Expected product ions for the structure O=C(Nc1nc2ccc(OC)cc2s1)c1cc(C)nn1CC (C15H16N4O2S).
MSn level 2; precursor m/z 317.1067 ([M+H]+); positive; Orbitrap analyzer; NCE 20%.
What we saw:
111.0916 15
137.0709 100
207.0224 52
299.0961 2
317.1067 65
